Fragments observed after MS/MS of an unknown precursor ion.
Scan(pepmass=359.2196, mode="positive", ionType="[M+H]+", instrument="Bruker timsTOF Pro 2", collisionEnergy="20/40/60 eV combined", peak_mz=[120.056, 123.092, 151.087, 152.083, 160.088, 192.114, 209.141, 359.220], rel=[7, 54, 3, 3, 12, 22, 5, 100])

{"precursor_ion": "C18H27N6O2+", "fragments": "192.114 C10H14N3O+; 160.088 C9H10N3+; 123.092 C7H11N2+", "formula": "C18H26N6O2", "name": "N-{[(2R,4R)-4-methoxy-1-(pyrimidin-4-yl)pyrrolidin-2-yl]methyl}-2-(1,3,5-trimethyl-1H-pyrazol-4-yl)acetamide", "smiles": "COC1CC(CNC(=O)Cc2c(C)nn(C)c2C)N(c2ccncn2)C1"}
